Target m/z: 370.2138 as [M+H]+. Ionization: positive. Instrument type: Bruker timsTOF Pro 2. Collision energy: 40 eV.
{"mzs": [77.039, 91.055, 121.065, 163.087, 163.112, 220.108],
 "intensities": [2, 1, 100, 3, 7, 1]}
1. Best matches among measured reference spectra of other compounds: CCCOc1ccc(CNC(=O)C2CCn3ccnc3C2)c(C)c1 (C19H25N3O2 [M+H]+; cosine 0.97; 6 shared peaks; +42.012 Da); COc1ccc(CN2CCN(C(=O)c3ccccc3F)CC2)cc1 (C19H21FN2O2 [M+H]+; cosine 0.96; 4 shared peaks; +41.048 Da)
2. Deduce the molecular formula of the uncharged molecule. C21H27N3O3
3. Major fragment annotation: 163.112 C11H15O+, 121.065 C8H9O+
4. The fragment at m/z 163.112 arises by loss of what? C10H13N3O2
5. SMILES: CCCOc1ccc(CNC(=O)c2cc(N3CCOCC3)ccn2)c(C)c1
6. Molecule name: N-[(2-methyl-4-propoxyphenyl)methyl]-4-(morpholin-4-yl)pyridine-2-carboxamide
